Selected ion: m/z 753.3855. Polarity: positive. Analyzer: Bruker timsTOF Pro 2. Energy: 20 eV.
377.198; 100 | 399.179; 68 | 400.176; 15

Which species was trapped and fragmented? [2M+H]+. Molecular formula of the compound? C22H24N4O2. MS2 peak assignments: 377.198 C22H25N4O2+.
